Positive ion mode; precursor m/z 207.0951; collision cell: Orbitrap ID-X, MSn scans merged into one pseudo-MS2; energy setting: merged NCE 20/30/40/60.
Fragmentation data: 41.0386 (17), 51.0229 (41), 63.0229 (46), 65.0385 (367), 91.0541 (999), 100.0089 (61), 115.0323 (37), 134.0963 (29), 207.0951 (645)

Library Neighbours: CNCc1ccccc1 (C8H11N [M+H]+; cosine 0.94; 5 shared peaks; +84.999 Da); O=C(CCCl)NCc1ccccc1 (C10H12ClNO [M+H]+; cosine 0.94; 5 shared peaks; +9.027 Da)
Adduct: [M+H]+
Formula: C11H14N2S
Diagnostic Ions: 91.0541 = benzyl/tropylium
Smiles: CSC1=NCCN1Cc1ccccc1
